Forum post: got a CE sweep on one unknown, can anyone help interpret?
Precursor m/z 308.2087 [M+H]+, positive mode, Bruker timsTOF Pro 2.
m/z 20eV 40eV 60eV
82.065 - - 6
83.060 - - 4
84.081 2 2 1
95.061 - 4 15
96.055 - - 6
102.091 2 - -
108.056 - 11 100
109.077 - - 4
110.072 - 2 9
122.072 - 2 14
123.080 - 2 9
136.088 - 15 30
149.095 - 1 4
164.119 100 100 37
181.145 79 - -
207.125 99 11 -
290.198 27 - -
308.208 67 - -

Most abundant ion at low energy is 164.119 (C9H14N3+); at high energy it is 108.056 (C5H6N3+).
{"fragments": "290.198 C15H24N5O+; 207.125 C10H15N4O+; 181.145 C9H17N4+; 164.119 C9H14N3+; 136.088 C7H10N3+; 122.072 C6H8N3+; 108.056 C5H6N3+; 95.061 C5H7N2+", "formula": "C15H25N5O2", "smiles": "Cn1cc(N2CCCC(NC(=O)NCC(O)C3CC3)C2)cn1"}
